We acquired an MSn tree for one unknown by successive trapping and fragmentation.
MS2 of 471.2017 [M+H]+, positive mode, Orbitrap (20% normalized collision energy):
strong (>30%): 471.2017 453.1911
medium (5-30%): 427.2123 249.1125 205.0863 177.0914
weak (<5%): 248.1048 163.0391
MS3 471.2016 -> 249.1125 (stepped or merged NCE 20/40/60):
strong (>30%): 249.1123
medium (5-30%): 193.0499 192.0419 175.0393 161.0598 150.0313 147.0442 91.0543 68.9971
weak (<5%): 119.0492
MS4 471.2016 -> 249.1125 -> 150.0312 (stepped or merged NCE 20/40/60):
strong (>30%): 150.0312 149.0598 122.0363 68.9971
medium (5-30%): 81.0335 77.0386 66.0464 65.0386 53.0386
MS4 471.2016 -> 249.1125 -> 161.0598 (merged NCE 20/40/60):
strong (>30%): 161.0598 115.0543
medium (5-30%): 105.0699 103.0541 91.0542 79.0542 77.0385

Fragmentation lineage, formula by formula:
C26H31O8+ -(C12H14O4)-> C14H17O4+ -(C6H11O)-> C8H6O3+
C26H31O8+ -(C12H14O4)-> C14H17O4+ -(C4H8O2)-> C10H9O2+
Proposed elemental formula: C26H30O8
What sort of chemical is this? Phenylpropanoids and polyketides / Isocoumarins and derivatives
Best-matching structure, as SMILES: CCCCCc1cc2cc(O)cc(Oc3c(O)cc(O)c(C(=O)O)c3CCCCC)c2c(=O)o1
